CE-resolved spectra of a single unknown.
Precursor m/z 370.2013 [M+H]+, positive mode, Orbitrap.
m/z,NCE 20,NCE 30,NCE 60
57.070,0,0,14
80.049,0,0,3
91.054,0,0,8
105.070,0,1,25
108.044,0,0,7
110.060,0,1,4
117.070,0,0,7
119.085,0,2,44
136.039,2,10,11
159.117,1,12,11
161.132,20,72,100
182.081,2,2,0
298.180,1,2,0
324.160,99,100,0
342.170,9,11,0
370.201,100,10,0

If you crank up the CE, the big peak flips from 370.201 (C22H28NO4+) to 161.132 (C12H17+).
Formula	C22H27NO4
Name	ethyl 2-hydroxy-5-{[2-(4-isobutylphenyl)propanoyl]amino}benzoate
Smiles	O(CC)C(=O)c1cc(NC(=O)C(C)c2ccc(CC(C)C)cc2)ccc1O
